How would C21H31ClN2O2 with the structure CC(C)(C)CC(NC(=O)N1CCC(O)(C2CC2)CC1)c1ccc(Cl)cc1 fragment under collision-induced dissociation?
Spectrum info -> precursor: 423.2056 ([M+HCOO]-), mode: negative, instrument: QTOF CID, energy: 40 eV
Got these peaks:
strong (>30%): 377.200 236.085 140.109 96.082
medium (5-30%): 242.223 164.999 111.001 98.061 83.050 69.036
CCS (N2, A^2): 206.7
